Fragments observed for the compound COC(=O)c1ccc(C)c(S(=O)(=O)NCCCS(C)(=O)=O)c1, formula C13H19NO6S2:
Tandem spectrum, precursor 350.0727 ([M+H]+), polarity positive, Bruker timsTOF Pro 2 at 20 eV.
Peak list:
mz	norm. int.
121.034	4
132.056	8
152.075	6
164.076	3
190.047	4
225.080	6
318.047	100
320.037	3
